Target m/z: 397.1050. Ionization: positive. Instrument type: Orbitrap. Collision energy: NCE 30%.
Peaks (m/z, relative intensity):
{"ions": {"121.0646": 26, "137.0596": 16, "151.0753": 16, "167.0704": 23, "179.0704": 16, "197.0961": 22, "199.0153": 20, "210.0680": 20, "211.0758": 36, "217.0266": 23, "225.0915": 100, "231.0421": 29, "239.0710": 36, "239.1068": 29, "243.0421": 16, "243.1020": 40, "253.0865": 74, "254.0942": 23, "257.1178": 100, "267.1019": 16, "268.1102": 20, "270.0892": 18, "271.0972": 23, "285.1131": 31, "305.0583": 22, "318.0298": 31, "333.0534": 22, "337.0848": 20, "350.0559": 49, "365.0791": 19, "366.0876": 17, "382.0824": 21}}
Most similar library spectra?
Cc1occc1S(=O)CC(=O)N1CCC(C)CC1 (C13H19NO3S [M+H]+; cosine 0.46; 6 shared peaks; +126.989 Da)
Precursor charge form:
[M+H]+
Formula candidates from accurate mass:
C18H21O8P (+0.8 ppm), C13H14ClFN10O2 (+0.9 ppm), C13H13F5N6O3 (+2.0 ppm); 104 CHNOPSFCl formulas within 5 ppm
State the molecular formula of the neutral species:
C18H21O8P
Chemical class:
Stilbenes
Groups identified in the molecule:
methoxy; phosphate; benzene ring
Exam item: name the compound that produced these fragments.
Fosbretabulin
In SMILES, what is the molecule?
COc1ccc(C=Cc2cc(OC)c(OC)c(OC)c2)cc1OP(=O)(O)O
